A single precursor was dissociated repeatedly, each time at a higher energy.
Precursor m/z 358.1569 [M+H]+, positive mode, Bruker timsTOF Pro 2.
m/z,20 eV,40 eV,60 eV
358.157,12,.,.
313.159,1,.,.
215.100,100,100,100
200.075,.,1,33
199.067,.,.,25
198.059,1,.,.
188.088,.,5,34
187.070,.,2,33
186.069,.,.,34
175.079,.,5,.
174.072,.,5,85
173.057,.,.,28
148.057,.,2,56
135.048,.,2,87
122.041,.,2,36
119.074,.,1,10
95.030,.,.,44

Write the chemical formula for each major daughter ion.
215.100 C13H12FN2+, 200.075 C12H9FN2+, 199.067 C12H8FN2+, 95.030 C6H4F+
Write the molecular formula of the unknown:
C19H20FN3O3
Tentative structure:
O=C1CCC(C(=O)OCc2nn(-c3ccc(F)cc3)c3c2CCC3)CN1
Identify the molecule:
[1-(4-fluorophenyl)-1H,4H,5H,6H-cyclopenta[c]pyrazol-3-yl]methyl 6-oxopiperidine-3-carboxylate
